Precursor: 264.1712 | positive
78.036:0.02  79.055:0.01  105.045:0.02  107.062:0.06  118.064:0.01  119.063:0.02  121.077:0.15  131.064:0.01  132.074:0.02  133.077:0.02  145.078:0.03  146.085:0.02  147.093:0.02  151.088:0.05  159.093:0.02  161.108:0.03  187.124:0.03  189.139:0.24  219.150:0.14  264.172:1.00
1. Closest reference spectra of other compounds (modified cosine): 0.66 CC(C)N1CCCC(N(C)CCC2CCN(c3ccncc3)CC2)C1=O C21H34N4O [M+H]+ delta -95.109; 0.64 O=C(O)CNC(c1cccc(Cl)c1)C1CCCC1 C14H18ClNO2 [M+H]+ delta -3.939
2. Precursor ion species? [M+H]+
3. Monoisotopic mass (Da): 263.1634
4. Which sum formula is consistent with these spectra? C14H21N3O2
5. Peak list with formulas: 219.150 C13H19N2O+; 189.139 C12H17N2+; 187.124 C12H15N2+; 145.078 C9H9N2+; 121.077 C7H9N2+; 107.062 C6H7N2+
6. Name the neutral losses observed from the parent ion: CH3NO (formamide (or NH3 + CO)) to 219.150
7. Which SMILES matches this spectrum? COCC1CCCN(c2ccnc(C(N)=O)c2)CC1
8. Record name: 4-[4-(methoxymethyl)azepan-1-yl]pyridine-2-carboxamide
9. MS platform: Bruker timsTOF Pro 2
10. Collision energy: stepped 20/40/60 eV
11. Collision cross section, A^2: 163.8
